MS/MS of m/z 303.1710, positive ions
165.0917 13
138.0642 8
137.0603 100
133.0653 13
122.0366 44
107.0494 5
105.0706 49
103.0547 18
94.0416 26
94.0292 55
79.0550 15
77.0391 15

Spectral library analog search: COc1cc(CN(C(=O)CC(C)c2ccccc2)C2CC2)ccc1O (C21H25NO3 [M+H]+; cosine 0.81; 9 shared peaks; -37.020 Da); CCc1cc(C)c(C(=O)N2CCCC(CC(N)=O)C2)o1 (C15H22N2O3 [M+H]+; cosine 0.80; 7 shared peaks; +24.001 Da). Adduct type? [M+H]+. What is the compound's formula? C17H22N2O3. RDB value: 8. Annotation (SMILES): CCOc1cc(CCCNC(=O)c2ccc[nH]2)ccc1OC. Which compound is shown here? N-[3-(3-ethoxy-4-methoxyphenyl)propyl]-1H-pyrrole-2-carboxamide. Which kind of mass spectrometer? Bruker timsTOF Pro 2. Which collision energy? 60 eV. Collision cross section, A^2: 165.5.
